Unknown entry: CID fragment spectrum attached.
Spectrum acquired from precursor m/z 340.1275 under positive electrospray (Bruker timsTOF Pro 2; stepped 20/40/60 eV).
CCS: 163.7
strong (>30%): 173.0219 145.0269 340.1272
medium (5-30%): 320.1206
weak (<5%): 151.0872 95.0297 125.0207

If [M+H]+ is correct, the neutral compound is 340.1275 - 1.0073 = 339.1202 Da.
64 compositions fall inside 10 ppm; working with C16H16F3N3O2 (+2.2 ppm; RDBE 9).
Working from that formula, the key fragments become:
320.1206 C16H16F2N3O2+, loss of hydrogen fluoride (FH)
173.0219 C8H4F3O+, loss of C8H13N3O
145.0269 C7H4F3+, loss of C9H13N3O2
Cleavage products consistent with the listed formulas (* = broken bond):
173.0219 *C(=O)c1ccccc1C(F)(F)F
145.0269 *c1ccccc1C(F)(F)F
Hence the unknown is Cc1noc(C2CCCN(C(=O)c3ccccc3C(F)(F)F)C2)n1, corresponding to C16H16F3N3O2.
